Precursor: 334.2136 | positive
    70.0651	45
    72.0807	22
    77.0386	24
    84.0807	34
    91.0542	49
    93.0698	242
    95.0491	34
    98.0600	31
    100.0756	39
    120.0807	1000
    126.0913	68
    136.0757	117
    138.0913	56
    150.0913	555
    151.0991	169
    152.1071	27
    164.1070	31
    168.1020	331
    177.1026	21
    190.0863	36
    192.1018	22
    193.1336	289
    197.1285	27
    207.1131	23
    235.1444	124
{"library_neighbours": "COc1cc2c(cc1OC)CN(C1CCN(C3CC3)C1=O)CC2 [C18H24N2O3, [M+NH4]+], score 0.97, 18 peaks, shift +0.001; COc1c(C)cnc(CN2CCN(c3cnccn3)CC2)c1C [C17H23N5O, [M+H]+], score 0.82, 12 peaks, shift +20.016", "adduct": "[M+H]+", "formula": "C18H27N3O3", "smiles": "COc1c(C)cnc(CN2CCOC(C(=O)N3CCCC3)C2)c1C", "instrument": "Orbitrap ID-X", "collision_energy": "NCE 60"}
